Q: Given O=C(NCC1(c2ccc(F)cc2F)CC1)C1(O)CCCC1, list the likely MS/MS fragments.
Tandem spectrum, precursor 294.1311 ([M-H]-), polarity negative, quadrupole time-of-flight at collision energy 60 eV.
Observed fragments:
strong, > 30 % | 93.014,113.021,113.039,133.046
medium, 5–30 % | 81.032,113.043,147.049,162.073
weak, ≤ 5 % | 73.007,134.043
Ion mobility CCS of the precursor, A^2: 169.1
